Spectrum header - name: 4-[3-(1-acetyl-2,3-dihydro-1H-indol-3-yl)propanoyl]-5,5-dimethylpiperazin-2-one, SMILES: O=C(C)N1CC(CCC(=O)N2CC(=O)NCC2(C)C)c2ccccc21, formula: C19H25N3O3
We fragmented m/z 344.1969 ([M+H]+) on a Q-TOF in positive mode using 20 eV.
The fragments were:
MAJOR, 30-100% at m/z 344.198, 174.092, 216.103, 129.103, 172.077, 302.187.
MODERATE, 5-30% at m/z 130.066.
MINOR, 0-5% at m/z 198.091.
Collision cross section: 170.9
